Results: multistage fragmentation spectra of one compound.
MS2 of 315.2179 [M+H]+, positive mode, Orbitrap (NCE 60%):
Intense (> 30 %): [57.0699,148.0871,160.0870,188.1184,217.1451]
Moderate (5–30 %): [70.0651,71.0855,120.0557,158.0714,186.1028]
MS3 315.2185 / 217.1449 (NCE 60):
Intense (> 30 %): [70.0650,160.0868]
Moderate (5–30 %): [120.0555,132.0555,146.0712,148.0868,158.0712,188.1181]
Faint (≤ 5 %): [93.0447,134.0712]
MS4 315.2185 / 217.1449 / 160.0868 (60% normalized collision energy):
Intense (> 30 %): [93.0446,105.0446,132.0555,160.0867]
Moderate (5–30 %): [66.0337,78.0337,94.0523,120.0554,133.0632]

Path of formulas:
C18H27N4O+, minus C6H10O gives C12H17N4+, minus C3H7N gives C9H10N3+
Formula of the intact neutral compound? C18H26N4O
Common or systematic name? 1-(3-{3-ETHYL-3H-IMIDAZO[4,5-B]PYRIDIN-2-YL}PYRROLIDIN-1-YL)-3,3-DIMETHYLBUTAN-1-ONE
Molecular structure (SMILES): CCn1c(C2CCN(C(=O)CC(C)(C)C)C2)nc2cccnc21
